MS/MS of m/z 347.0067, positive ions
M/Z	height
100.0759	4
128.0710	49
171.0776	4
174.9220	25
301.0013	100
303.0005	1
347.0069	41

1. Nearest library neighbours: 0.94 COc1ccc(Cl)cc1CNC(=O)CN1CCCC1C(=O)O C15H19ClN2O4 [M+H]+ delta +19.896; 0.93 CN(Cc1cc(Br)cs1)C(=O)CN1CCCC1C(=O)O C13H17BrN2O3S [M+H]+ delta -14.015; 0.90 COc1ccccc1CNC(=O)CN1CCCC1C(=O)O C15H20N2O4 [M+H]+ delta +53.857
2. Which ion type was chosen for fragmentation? [M+H]+
3. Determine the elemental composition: C12H15BrN2O3S
4. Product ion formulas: 301.0013 C11H14BrN2OS+, 174.9220 C5H4BrS+, 171.0776 C7H11N2O3+, 128.0710 C6H10NO2+, 100.0759 C5H10NO+
5. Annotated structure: Brc1csc(CNC(=O)CN2CCCC2C(=O)O)c1
6. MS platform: Bruker timsTOF Pro 2
7. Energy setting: 20 eV
8. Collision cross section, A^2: 174.9
